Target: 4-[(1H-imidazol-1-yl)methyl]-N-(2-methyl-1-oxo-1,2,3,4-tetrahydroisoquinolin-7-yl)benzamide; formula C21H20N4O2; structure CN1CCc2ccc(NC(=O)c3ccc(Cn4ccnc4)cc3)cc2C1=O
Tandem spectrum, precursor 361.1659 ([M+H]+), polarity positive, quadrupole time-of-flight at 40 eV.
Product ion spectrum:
293.1293:29 278.1055:3 265.1333:13 264.1171:5 263.1185:10 236.1075:12 218.0971:5 208.1124:6 185.0714:5 173.0715:5 145.0766:5 130.0656:5 119.0496:100 118.0417:15 91.0549:11 90.0470:5
CCS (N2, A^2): 183.7
